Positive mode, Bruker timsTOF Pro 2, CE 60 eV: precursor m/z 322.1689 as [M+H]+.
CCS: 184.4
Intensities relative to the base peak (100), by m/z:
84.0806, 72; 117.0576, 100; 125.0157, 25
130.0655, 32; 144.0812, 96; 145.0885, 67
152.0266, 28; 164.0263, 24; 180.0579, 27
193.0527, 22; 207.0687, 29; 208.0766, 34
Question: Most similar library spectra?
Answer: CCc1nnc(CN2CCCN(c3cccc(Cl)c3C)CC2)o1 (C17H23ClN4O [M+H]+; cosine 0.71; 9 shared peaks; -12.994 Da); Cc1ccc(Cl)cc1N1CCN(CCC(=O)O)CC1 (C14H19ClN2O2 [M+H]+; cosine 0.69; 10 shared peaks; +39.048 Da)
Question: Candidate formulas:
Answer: C14H25ClFN3O2 (-1.0 ppm), C10H23F4N5S (+1.8 ppm), C9H22F3N5O4 (-2.4 ppm), C17H24ClN3O (+2.6 ppm), C16H24N3O2P (+3.1 ppm); 27 CHNOPSFCl formulas within 10 ppm
Question: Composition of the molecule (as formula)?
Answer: C17H24ClN3O
Question: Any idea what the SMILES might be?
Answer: C1CN(c2cc(Cl)ccc2C)CCN1C(C)C(=O)NC1CC1
